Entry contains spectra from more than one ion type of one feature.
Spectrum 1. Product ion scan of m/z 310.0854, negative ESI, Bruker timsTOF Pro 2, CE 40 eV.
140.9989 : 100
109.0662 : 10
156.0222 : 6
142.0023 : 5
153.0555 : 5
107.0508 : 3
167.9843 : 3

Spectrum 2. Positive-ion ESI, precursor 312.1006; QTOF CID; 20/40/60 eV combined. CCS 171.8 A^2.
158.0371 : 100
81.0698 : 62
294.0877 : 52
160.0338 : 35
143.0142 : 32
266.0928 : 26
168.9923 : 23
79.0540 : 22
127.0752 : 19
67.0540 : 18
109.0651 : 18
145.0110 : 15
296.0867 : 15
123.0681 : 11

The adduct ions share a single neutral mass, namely 311.0927 from 310.0854 as [M-H]-; 311.0933 from 312.1006 as [M+H]+.
FORMULA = C15H18ClNO4
FRAGMENTS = from the [M+H]+ precursor, 294.0877 C15H17ClNO3+, 266.0928 C14H17ClNO2+, 158.0371 C7H9ClNO+, 143.0142 C9H3O2+, 81.0698 C6H9+
NAME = 1-{[(5-chloro-2-methoxyphenyl)carbamoyl]methyl}cyclopentane-1-carboxylic acid
SMILES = COc1ccc(Cl)cc1NC(=O)CC1(C(=O)O)CCCC1
